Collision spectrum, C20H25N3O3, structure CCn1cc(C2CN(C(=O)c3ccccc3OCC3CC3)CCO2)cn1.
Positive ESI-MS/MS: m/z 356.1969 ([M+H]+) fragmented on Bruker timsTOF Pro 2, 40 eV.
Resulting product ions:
MEDIUM [5-30%]: m/z 86.0607 / 97.0766 / 123.0561 / 139.0876 / 236.1767
LARGE [above 30% of base peak]: m/z 121.0295 / 182.1297 / 215.1191
Collision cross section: 186.3
